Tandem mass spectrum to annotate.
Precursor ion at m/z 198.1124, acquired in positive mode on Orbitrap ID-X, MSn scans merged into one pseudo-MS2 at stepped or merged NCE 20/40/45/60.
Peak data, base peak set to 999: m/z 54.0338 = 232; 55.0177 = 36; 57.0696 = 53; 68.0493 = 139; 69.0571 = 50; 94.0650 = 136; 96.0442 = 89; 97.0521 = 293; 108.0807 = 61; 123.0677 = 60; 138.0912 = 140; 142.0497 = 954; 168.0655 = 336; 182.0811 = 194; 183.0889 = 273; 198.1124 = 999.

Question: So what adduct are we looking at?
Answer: [M+H]+
Question: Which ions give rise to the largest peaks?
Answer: 183.0889 C9H13NO3+; 168.0655 C8H10NO3+; 142.0497 C6H8NO3+; 97.0521 C5H7NO+; 54.0338 C3H4N+
Question: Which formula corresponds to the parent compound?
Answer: C10H15NO3
Question: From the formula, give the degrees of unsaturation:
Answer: 4
Question: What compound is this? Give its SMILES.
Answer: Cc1nc(C(C)(C)C)oc1CC(=O)O
